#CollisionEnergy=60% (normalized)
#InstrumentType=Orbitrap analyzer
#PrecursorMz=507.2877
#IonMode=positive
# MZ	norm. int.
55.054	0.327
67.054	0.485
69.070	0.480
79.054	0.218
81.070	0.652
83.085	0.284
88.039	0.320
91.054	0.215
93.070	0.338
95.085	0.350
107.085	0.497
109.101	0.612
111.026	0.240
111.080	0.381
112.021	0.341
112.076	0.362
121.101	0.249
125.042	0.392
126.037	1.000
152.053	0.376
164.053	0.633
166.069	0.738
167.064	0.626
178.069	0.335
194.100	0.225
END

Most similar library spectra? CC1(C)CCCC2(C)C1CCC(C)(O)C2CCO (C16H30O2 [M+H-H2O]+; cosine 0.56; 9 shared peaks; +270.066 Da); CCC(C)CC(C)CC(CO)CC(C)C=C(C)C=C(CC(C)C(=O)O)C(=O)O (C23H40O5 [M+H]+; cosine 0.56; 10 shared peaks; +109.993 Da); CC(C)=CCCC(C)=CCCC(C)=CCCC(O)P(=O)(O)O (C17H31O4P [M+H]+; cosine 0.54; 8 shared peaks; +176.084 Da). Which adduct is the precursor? [M+H]+. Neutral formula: C27H42N2O5S. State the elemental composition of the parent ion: C27H43N2O5S+. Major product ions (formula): 126.037 C6H8NS+. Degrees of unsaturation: 8. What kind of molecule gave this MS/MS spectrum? Macrolides and analogues / Epothilones and analogues. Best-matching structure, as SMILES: CC(=Cc1csc(C)n1)C1CC2OC2(C)CCCC(C)C(O)C(C)C(=O)C(C)(C)C(O)CC(=O)N1. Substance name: Ixabepilone.
